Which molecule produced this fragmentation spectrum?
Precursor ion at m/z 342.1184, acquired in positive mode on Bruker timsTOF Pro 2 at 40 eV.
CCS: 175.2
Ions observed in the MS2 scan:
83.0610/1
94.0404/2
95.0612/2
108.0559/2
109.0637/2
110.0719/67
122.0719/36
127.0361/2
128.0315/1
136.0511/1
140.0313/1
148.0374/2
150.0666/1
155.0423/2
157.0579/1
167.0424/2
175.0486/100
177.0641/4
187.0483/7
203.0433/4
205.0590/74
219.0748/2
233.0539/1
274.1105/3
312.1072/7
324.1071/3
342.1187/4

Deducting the [M+H]+ adduct from the precursor gives 342.1184 - 1.0073 = 341.1111 Da.
Accurate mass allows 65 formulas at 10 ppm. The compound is C14H14F3N5O2 (+3.4 ppm, 9 rings plus double bonds).
Given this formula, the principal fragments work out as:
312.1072 C13H13F3N5O+, loss of formaldehyde (CH2O)
205.0590 C8H8F3N2O+, loss of C6H7N3O
203.0433 C8H6F3N2O+, loss of C6H9N3O
187.0483 C8H6F3N2+, loss of C6H9N3O2
177.0641 C7H8F3N2+, loss of C7H7N3O2
175.0486 C7H6F3N2+, loss of C7H9N3O2
Parts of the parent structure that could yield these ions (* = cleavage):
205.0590 *Cn1nc(C(F)(F)F)c2c1CCOC2
203.0433 *Cn1nc(C(F)(F)F)c2c1CCOC2
Pretty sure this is O=C(Cn1nc(C(F)(F)F)c2c1CCOC2)N1CCn2nccc21 - formula checks out as C14H14F3N5O2.
Remember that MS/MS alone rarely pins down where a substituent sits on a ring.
